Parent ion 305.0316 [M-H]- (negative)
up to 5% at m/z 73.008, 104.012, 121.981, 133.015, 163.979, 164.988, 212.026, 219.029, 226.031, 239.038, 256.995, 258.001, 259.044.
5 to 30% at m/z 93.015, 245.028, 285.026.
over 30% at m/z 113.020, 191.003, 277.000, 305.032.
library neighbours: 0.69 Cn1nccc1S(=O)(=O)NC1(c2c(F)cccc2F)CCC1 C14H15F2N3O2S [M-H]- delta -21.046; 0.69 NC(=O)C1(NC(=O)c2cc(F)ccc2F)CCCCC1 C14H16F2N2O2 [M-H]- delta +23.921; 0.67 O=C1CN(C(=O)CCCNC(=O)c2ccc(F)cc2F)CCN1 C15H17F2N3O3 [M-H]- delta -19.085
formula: C13H8F2N4OS
fragments: 285.026 C13H6FN4OS-; 277.000 C11H3F2N4OS-; 245.028 C11H3F2N4O-; 239.038 C12H4FN4O-; 191.003 C7H3N4OS-; 113.020 C6H3F2-; 93.015 C6H2F-; 73.008 C6H-
neutral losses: FH (hydrogen fluoride) to 285.026; C2H4 (ethylene) to 277.000
smiles: Fc1c(F)cccc1C(=O)Nc1nc2n(c1C#N)CCS2
name: N-{5-cyano-2H,3H-imidazo[2,1-b][1,3]thiazol-6-yl}-2,3-difluorobenzamide
instrument: Bruker timsTOF Pro 2
collision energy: 20/40/60 eV combined
ccs: 168.9
